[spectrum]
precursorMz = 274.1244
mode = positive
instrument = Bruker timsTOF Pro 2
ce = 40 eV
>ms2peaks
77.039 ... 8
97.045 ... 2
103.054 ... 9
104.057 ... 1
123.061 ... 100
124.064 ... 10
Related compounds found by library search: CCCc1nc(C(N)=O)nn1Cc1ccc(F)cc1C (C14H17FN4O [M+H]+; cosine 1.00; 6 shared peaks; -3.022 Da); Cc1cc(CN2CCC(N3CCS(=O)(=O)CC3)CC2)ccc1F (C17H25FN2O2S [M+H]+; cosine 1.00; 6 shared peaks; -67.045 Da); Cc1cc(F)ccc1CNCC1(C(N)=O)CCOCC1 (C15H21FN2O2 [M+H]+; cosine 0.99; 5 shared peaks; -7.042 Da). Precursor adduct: [M+H]+. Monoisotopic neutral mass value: 273.1165. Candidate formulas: C7H18F2N5O2P (+1.9 ppm), C16H16FNO2 (+2.3 ppm), C6H14F3N7O2 (+3.7 ppm), C11H16F5NO (+7.0 ppm); 20 CHNOPSFCl formulas within 10 ppm. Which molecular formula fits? C16H16FNO2. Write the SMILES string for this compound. c1cc(C(=O)O)ccc1CNCc1ccc(F)c(C)c1. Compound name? 4-({[(4-fluoro-3-methylphenyl)methyl]amino}methyl)benzoic acid.
